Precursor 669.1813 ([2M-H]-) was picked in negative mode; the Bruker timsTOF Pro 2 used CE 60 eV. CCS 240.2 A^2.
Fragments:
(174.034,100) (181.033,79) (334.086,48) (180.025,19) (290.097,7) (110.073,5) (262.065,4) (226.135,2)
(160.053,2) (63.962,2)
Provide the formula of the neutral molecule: C15H17N3O4S. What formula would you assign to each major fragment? 290.097 C14H16N3O2S-, 174.034 C5H8N3O2S-, 110.073 C5H8N3-. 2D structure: CCn1cc(NS(=O)(=O)c2cc(C(=O)O)cc3c2CCC3)cn1.
